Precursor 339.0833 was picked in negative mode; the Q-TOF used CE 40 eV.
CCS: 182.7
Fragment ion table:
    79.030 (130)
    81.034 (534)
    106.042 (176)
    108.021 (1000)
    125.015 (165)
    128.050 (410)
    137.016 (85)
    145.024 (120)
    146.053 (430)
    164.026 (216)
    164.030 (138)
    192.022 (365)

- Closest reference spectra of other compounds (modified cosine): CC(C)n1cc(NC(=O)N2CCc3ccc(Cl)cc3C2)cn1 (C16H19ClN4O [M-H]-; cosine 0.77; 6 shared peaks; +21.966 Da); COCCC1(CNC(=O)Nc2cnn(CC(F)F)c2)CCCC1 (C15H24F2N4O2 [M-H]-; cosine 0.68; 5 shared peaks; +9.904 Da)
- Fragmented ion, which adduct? [M-H]-
- Composition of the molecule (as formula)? C15H15ClF2N4O
- Assign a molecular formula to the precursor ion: C15H14ClF2N4O-
- Proposed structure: O=C(Nc1cnn(CC(F)F)c1)N1CCc2cc(Cl)ccc2C1
